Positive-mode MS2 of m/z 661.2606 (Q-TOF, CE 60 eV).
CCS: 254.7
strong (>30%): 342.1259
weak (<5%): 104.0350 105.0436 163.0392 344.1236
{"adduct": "[2M+Na]+", "neutral_mass": "319.1354", "formula": "C16H21N3O2S", "groups": "sulfonamide; benzene ring; pyrrolidine; imidazole", "smiles": "CC1CC(c2ccccc2)C(C)N1S(=O)(=O)c1cn(C)cn1"}
